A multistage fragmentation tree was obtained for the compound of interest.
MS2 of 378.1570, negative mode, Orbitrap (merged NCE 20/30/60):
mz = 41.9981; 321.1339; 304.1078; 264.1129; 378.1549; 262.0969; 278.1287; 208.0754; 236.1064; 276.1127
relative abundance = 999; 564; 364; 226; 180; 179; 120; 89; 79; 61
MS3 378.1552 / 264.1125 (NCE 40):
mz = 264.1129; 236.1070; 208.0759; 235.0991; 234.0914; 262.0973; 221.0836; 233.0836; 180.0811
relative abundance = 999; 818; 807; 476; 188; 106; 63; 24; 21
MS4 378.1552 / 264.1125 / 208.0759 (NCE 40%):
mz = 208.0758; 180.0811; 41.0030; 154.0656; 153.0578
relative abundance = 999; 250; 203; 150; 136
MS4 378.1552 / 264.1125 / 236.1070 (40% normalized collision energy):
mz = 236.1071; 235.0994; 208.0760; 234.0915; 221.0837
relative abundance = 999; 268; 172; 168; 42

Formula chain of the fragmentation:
C20H20N5O3-, minus C4H6N2O2 gives C16H14N3O-, minus C2H4N2 gives C14H10NO-
C20H20N5O3-, minus C4H6N2O2 gives C16H14N3O-, minus N2 gives C16H14NO-
{"adduct": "[M-H]-", "formula": "C20H21N5O3", "smiles": "CNC(=O)NC(=O)Cn1c2c(c(=O)n3nc(-c4cccc(C)c4)cc13)CCC2"}
